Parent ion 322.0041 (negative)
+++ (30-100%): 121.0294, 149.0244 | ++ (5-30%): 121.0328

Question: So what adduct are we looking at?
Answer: [M-H]-
Question: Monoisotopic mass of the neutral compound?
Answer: 323.0116
Question: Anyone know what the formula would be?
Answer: C15H11Cl2NO3
Question: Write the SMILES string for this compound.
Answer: O=C(Nc1cccc(Cl)c1Cl)C1COc2ccccc2O1
Question: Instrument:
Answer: Bruker timsTOF Pro 2
Question: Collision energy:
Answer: 20 eV
Question: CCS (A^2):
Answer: 171.2
